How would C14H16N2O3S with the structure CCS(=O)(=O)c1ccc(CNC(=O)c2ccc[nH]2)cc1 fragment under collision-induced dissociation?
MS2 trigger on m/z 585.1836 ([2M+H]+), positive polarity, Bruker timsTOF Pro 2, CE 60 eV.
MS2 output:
**minor [<5%]** 156.0816; 184.0765
**intermediate [5-30%]** 68.0497; 94.0291; 157.0891; 250.0904
**dominant [>30%]** 107.0494
CCS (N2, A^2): 216.4
